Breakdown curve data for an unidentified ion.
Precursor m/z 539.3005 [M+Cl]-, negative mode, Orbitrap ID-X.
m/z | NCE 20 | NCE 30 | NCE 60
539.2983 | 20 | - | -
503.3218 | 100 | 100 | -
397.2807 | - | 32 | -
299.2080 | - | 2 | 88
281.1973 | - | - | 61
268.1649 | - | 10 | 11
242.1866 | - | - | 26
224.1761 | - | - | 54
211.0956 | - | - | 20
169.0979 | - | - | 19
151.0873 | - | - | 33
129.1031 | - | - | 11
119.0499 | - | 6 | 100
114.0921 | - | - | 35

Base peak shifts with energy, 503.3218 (C27H43N4O5-) first, then 119.0499 (C8H7O-) at the top of the ramp.
{"formula": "C27H44N4O5", "name": "dihexa", "smiles": "CCCCCC(=O)NC(Cc1ccc(O)cc1)C(=O)NC(C(=O)NCCCCCC(N)=O)C(C)CC"}
